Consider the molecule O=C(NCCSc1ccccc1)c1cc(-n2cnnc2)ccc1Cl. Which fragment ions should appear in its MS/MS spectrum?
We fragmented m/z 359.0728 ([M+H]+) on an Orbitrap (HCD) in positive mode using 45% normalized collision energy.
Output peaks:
mz,intensity,formula
109.011,11,C6H5S+
135.026,18,C8H7S+
137.042,26,C8H9S+
178.017,4,C8H5ClN3+
179.025,9,
193.040,100,
206.012,32,C9H5ClN3O+
206.048,14,
207.056,15,
215.093,10,C11H11N4O+
249.054,12,C11H10ClN4O+
359.073,6,C17H16ClN4OS+
